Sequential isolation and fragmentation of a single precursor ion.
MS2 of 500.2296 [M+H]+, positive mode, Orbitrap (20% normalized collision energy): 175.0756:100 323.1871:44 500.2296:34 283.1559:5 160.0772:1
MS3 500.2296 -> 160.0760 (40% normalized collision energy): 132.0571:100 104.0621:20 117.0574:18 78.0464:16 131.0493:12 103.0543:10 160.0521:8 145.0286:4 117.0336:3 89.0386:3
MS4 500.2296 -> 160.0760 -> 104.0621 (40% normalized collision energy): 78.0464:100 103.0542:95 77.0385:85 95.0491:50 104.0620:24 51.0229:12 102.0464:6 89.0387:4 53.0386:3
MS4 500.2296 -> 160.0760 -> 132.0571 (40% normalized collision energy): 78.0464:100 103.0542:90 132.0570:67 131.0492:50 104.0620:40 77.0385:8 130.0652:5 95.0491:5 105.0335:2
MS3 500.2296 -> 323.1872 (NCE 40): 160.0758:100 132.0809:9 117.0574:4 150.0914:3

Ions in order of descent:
C28H30N5O4+ -(C18H20N4O3)-> C10H10NO+ -(C2H2NO)-> C8H8+
C28H30N5O4+ -(C18H20N4O3)-> C10H10NO+ -(CH2N)-> C9H8O+
C28H30N5O4+ -(C9H7NO3)-> C19H23N4O+
Q: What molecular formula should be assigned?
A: C28H29N5O4
Q: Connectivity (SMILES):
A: COc1cccc2c1OC1(C)CC2NC(=O)N1c1cccc(C(=O)N2CCN(c3ccccn3)CC2)c1
